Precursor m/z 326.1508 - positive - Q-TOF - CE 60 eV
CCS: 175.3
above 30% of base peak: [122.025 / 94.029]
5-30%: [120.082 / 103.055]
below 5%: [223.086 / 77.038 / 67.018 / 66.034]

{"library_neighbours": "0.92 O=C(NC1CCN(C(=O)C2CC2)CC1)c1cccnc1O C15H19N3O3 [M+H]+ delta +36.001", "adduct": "[M+H]+", "neutral_mass": "325.1426", "formula": "C18H19N3O3", "groups": "amide, benzene ring, pyridine", "smiles": "O=C(NC(Cc1ccccc1)C(=O)NC1CC1)c1cccnc1O"}
